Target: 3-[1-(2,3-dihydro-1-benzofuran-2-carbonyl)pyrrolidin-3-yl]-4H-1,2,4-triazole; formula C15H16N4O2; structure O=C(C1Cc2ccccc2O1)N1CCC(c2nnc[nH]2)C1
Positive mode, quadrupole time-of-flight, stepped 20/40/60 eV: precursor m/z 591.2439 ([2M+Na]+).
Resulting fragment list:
major, above 30% of base peak | 307.1165
moderate, 5-30% | 73.0291, 98.0970
minor, below 5% | 74.0497
Ion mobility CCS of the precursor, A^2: 237.3
